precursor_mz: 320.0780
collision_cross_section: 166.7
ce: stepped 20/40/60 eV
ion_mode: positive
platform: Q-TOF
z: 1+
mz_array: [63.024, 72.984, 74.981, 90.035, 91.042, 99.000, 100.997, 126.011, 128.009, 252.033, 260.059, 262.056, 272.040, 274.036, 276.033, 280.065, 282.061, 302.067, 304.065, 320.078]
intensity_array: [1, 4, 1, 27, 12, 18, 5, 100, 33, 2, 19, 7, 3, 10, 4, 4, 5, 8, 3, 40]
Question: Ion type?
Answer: [M+H]+
Question: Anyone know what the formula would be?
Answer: C13H13ClF3N3O
Question: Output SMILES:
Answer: n1c(C(F)(F)F)c(CCCO)cn1Cc1ccc(Cl)cn1
